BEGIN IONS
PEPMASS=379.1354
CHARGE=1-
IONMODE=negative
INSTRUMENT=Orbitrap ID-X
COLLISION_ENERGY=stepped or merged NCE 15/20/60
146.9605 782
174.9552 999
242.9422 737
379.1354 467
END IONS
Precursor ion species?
[M+Cl]-
Q: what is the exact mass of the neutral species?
344.1671
Candidate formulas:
C14H29FO6S (-2.6 ppm), C10H20N10O4 (-2.6 ppm), C18H24N4OS (-3.1 ppm); 26 CHNOPSFCl formulas within 5 ppm
Formula:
C18H24N4OS
